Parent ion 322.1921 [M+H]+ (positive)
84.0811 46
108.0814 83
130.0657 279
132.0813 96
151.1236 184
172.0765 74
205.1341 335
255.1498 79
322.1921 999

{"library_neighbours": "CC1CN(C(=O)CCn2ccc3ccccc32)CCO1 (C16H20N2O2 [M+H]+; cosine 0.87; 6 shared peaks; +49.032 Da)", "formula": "C20H23N3O", "precursor_ion": "C20H24N3O+", "smiles": "O=C(CCn1ccc2ccccc21)N1CCC(n2cccc2)CC1", "name": "3-(1H-indol-1-yl)-1-[4-(1H-pyrrol-1-yl)piperidin-1-yl]propan-1-one", "instrument": "Bruker timsTOF Pro 2", "collision_energy": "20 eV", "ccs": "178.8"}
